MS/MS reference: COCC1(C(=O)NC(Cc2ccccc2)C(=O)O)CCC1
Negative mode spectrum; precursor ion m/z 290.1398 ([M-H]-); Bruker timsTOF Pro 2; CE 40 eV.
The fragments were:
- strong [>30%]: 91.056 [C7H7-] / 103.056 [C8H7-]
- medium [5-30%]: 116.052 [C8H6N-] / 142.087 [C7H12NO2-] / 147.045 [C9H7O2-] / 156.030 [C6H6NO4-] / 184.075 [C12H10NO-]
- weak [<5%]: 110.058 / 116.046 / 143.072 / 216.103 [C13H14NO2-] / 244.136 [C15H18NO2-]
Collision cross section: 170.9
